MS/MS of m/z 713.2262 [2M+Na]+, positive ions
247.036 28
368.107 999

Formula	C19H17F2NO3
Instrument	Bruker timsTOF Pro 2
Collision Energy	20/40/60 eV combined
Ccs	251.5
